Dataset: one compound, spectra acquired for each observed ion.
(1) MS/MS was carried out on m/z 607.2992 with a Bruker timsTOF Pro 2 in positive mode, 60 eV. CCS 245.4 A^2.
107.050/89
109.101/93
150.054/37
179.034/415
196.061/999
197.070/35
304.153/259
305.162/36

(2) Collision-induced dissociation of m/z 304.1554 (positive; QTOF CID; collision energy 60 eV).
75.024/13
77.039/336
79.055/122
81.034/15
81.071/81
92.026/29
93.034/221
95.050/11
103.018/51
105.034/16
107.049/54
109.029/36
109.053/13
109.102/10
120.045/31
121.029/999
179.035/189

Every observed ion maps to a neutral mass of 303.1460 from 607.2992 as [2M+H]+, 303.1481 from 304.1554 as [M+H]+.
Formula	C17H21NO4
Fragments	from the [2M+H]+ precursor, 304.153 C17H22NO4+; 196.061 C9H10NO4+; 179.034 C9H7O4+; 109.101 C8H13+; 107.050 C7H7O+
Smiles	O=C(O)COc1ccc(C(=O)NC2CCC=CCCC2)cc1
